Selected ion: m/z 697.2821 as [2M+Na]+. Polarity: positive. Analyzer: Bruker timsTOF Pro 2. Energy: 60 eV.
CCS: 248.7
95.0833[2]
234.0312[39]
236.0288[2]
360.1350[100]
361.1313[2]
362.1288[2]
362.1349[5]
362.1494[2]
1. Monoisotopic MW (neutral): 337.1460
2. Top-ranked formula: C16H23N3O3S
3. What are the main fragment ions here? 360.1350 C16H23N3NaO3S+
4. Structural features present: methoxy; thiazole
5. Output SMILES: COCC1(c2noc(CCn3c(C)csc3=O)n2)CCCCC1
